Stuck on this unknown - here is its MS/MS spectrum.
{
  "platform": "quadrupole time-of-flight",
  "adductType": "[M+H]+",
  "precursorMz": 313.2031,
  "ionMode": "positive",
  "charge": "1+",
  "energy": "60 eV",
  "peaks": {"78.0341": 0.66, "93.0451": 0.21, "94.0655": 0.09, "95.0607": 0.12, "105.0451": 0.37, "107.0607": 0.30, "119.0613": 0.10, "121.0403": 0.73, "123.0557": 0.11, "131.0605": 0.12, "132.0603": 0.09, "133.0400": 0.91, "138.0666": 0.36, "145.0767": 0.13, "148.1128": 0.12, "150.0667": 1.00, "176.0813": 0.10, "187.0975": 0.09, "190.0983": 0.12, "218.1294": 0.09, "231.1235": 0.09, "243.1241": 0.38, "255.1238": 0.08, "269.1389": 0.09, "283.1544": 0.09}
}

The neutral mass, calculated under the [M+H]+ assumption, is 313.2031 - 1.0073 = 312.1958 Da.
Within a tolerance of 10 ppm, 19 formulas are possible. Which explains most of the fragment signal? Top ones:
C15H25FN4O2 -1.1 ppm, 65%
C18H24N4O +2.6 ppm, 99%
C16H29N2O2P -2.7 ppm, 74%
C11H21FN10 +7.5 ppm, 84%
Anyone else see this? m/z 121.0403 fits C6H5N2O+ from C18H24N4O but nothing from C11H21FN10.
Looks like C18H24N4O is the answer: fragments fit, +2.6 ppm, RDBE 9.
Interpreting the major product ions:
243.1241 C13H15N4O+, loss of C5H10
150.0667 C7H8N3O+, loss of C11H17N
145.0767 C9H9N2+, loss of C9H16N2O
133.0400 C7H5N2O+, loss of C11H20N2
121.0403 C6H5N2O+, loss of C12H20N2
107.0607 C6H7N2+, loss of C12H18N2O
105.0451 C6H5N2+, loss of C12H20N2O
93.0451 C5H5N2+, loss of C13H20N2O
78.0341 C5H4N+, loss of C13H21N3O
Cleaved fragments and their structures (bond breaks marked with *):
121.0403 *NC(=O)c1ccnc(*)c1
107.0607 *NC1CCC(C#N)C1
78.0341 *c1ccnc(*)c1
Match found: C18H24N4O / CC1CCCN(c2cc(C(=O)NC3CCC(C#N)C3)ccn2)C1
